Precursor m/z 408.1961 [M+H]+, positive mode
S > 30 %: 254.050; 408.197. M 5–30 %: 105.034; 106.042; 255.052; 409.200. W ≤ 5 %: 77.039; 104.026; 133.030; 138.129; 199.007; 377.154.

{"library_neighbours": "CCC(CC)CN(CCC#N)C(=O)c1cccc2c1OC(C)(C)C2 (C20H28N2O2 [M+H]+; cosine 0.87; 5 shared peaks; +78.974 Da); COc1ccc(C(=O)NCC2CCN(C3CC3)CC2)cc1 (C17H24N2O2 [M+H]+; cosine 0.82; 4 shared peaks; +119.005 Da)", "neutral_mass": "407.1879", "candidate_formulas": "C15H32F3N3O2S2 (0.0 ppm), C20H29N3O4S (+2.3 ppm), C11H28F2N7O5P (+7.5 ppm), C18H29N7S2 (-9.2 ppm); 100 CHNOPSFCl formulas within 10 ppm", "formula": "C20H29N3O4S", "precursor_ion": "C20H30N3O4S+", "fragments": "254.050 C11H12NO4S+, 199.007 C8H7O4S+, 133.030 C8H5O2+, 105.034 C7H5O+", "groups": "amide; methoxy; tertiary amine; sulfonamide; benzene ring; piperidine; pyrrolidine", "smiles": "COc1ccc(C(=O)N2CCC3(CCCN3C)CC2)cc1S(=O)(=O)NC1CC1", "name": "N-cyclopropyl-2-methoxy-5-{1-methyl-1,8-diazaspiro[4.5]decane-8-carbonyl}benzene-1-sulfonamide", "instrument": "Bruker timsTOF Pro 2", "collision_energy": "20/40/60 eV combined", "ccs": "198.1"}
